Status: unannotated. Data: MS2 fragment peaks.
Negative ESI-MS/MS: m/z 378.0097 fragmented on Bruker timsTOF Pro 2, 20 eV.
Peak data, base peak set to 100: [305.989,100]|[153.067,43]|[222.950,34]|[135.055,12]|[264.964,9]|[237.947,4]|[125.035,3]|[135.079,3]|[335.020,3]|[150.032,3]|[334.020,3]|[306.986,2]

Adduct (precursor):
[M-H]-
m/z 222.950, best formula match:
C8H4BrN2O-
Name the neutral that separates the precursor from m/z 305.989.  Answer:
C3H4O2
Write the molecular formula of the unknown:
C15H14BrN3O4
Q: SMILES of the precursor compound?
O=C(O)C1(C(=O)NCc2noc(-c3cccc(Br)c3)n2)CCC1
